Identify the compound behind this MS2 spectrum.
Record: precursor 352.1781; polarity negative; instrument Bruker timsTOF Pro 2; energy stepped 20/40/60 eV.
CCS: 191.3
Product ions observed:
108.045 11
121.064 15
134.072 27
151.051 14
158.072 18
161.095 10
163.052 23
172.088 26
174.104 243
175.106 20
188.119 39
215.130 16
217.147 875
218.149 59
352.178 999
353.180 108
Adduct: [M-H]-
Fragments: 217.147 C12H17N4-, 188.119 C11H14N3-, 174.104 C10H12N3-
Formula: C19H23N5O2
Rdbe: 11
Groups: amide; pyridine; pyrrolidine
Smiles: Cc1cncc(C(=O)N2CC(c3nc(C4CC4)n[nH]3)C(C3CC3)C2)c1O
Name: 3-[(3R,4R)-3-cyclopropyl-4-(3-cyclopropyl-1H-1,2,4-triazol-5-yl)pyrrolidine-1-carbonyl]-5-methylpyridin-4-ol
